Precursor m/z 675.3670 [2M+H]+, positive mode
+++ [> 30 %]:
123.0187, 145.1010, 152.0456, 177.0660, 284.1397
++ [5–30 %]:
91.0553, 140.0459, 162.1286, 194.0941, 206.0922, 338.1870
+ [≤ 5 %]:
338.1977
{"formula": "C20H23N3O2", "fragments": "284.1397 C16H18N3O2+; 177.0660 C9H9N2O2+; 145.1010 C11H13+", "smiles": "O=C(c1cnc(OCC2CC2)cn1)N1CCCC1Cc1ccccc1", "instrument": "Bruker timsTOF Pro 2", "collision_energy": "60 eV", "ccs": "261.3"}
